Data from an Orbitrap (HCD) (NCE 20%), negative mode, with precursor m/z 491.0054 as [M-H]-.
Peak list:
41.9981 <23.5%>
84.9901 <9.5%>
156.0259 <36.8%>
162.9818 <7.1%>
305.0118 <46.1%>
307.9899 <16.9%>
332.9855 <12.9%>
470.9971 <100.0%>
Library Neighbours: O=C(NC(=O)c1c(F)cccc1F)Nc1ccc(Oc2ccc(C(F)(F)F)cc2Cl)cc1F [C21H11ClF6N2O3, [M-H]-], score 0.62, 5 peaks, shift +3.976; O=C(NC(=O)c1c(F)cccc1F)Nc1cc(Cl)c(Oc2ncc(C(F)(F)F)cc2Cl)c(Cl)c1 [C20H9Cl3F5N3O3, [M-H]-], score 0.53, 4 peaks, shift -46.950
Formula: C17H9ClF8N2O4
Precursor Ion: C17H8ClF8N2O4-
Fragments: 470.9971 C17H7ClF7N2O4-, 305.0118 C9H7ClF5N2O2-, 41.9981 CNO-
Class: Benzenoids > Phenol ethers
Smiles: O=C(NC(=O)c1c(F)cccc1F)Nc1ccc(OC(F)(F)C(F)OC(F)(F)F)c(Cl)c1
Name: Novaluron
